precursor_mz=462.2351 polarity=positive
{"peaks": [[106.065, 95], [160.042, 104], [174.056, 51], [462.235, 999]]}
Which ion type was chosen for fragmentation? [M+H]+
Which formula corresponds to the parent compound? C28H29F2N3O
Candidate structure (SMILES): O=c1[nH]c2ccccc2n1C1CCN(CCCC(c2ccc(F)cc2)c2ccc(F)cc2)CC1
Q: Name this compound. pimozide
Instrument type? Orbitrap ID-X
CE: 20% (normalized)
